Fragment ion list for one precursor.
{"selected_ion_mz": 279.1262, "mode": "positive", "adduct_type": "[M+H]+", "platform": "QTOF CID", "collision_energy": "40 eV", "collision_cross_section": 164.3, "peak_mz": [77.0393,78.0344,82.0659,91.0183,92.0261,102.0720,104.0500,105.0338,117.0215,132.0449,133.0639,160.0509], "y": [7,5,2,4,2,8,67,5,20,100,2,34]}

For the [M+H]+ case the neutral comes to 279.1262 - 1.0073 = 278.1189 Da.
Accurate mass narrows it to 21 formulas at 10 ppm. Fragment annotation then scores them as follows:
C15H19ClN2O +1.2 ppm, 97%
C13H15FN4O2 +3.7 ppm, 100%
C16H14N4O +7.8 ppm, 97%
C16H14N4O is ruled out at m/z 102.0720, a fragment that C13H15FN4O2 explains as C5H9FN+.
Final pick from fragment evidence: C13H15FN4O2, at +3.7 ppm, RDBE 8.
Annotated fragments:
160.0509 C8H6N3O+, loss of C5H10FNO
105.0338 C7H5O+, loss of C6H11FN4O; benzoyl
102.0720 C5H9FN+, loss of C8H7N3O2
78.0344 C5H4N+, loss of C8H12FN3O2
Match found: C13H15FN4O2 / Cn1nnc2cc(C(=O)N3CC(F)CC3CO)ccc21
Mirror-image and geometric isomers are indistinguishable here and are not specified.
